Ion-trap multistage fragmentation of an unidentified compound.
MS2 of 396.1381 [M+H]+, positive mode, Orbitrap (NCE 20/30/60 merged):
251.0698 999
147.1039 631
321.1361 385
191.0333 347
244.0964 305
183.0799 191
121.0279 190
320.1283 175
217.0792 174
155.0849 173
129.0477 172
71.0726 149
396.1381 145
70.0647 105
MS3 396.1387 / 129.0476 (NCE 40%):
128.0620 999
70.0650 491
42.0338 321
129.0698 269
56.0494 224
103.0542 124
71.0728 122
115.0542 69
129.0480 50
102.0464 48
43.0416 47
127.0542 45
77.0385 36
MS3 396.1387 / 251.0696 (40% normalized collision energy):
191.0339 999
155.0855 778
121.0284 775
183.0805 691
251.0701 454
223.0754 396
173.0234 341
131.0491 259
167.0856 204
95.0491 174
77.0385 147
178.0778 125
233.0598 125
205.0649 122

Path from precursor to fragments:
C21H22N3O3S+, minus C16H13NO3 gives C5H9N2S+
C21H22N3O3S+, minus C5H11N3S gives C16H11O3+
1. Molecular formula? C21H21N3O3S
2. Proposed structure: Oc1c(C(CC(CC)=NNC(N)=S)c2ccccc2)c(=O)oc2ccccc12
